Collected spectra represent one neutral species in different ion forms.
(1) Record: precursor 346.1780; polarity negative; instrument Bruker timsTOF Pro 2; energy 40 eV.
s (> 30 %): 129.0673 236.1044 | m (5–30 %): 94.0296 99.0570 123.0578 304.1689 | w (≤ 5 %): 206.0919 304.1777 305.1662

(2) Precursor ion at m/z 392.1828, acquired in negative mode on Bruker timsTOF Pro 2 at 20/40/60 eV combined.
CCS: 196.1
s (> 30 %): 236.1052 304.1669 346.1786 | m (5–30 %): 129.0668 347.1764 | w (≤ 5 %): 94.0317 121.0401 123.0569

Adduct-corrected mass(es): 347.1853 from 346.1780 as [M-H]-, 347.1846 from 392.1828 as [M+HCOO]-.
Give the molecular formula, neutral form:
C18H25N3O4
What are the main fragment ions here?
from the [M+HCOO]- precursor, 346.1786 C18H24N3O4-; 304.1669 C16H22N3O3-; 236.1052 C11H14N3O3-; 129.0668 C5H9N2O2-; 123.0569 C6H7N2O-
Report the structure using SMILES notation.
CC(=O)N1CCOCC1C(=O)NCc1cccnc1OC1CCCC1
